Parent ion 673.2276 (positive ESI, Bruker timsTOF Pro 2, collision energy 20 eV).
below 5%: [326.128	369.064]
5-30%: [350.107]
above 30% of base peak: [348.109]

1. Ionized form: [2M+Na]+
2. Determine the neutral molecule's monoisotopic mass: 325.1193
3. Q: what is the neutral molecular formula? C15H20ClN3O3
